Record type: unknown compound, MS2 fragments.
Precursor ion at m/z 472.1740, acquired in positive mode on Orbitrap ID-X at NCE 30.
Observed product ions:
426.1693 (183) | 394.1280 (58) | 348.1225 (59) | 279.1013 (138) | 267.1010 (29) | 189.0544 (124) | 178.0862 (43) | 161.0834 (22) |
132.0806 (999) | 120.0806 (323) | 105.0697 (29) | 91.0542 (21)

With [M+H]+ as the ion type, we get M = 472.1740 - 1.0073 = 471.1667.
Mass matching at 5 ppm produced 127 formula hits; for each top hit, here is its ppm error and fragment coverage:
C23H26ClN5O4 -1.3 ppm, 100%
C14H28ClFN9O4P -1.5 ppm, 100%
C28H25NO6 -3.1 ppm, 100%
Result: C28H25NO6 (-3.1 ppm, RDBE 17). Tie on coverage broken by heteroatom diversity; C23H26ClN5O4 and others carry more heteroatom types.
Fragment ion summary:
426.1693 C27H24NO4+, loss of formic acid (or H2O + CO) (CH2O2)
279.1013 C18H15O3+, loss of C10H11NO3
189.0544 C11H9O3+, loss of C17H17NO3
132.0806 C9H10N+, loss of C19H16O6
120.0806 C8H10N+, loss of C20H16O6; phenylalanine immonium
Explained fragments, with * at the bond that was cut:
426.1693 *C(Cc1ccccc1)NC(=O)COc1ccc2c(C)c(Cc3ccccc3)c(=O)oc2c1
279.1013 *COc1ccc2c(C)c(Cc3ccccc3)c(=O)oc2c1
120.0806 *NC(*)Cc1ccccc1
Can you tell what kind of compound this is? Organic acids and derivatives > Carboxylic acids and derivatives > Amino acids, peptides, and analogues
Formula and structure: C28H25NO6; Cc1c(Cc2ccccc2)c(=O)oc2cc(OCC(=O)NC(Cc3ccccc3)C(=O)O)ccc12
